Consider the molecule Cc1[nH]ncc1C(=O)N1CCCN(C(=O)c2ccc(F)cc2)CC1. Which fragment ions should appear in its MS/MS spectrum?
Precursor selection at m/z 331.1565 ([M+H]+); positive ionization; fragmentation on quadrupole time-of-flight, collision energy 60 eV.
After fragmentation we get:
**above 30% of base peak** 109.040 123.025 [C7H4FO+]
**5-30%** 82.029 [C4H4NO+] 95.030 [C6H4F+]
**below 5%** 75.023 [C6H3+]
CCS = 172.9
